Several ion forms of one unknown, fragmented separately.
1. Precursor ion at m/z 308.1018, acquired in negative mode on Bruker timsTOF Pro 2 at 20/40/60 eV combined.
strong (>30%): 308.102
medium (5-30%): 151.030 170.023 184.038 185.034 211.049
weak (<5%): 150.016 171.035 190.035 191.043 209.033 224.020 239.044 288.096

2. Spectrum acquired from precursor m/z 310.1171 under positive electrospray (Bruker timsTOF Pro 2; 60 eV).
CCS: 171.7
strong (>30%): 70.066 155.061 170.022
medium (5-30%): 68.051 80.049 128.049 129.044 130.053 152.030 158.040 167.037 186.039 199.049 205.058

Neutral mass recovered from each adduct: 309.1091 from 308.1018 as [M-H]-; 309.1098 from 310.1171 as [M+H]+.
So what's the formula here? C15H14F3N3O
Which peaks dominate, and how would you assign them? from the [M+H]+ precursor, 199.049 C9H6F3N2+, 186.039 C8H5F3N2+, 170.022 C8H3F3N+, 129.044 C8H5N2+, 70.066 C4H8N+
Give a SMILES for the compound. N#Cc1ccc(NC2CCN(C3CC3)C2=O)cc1C(F)(F)F
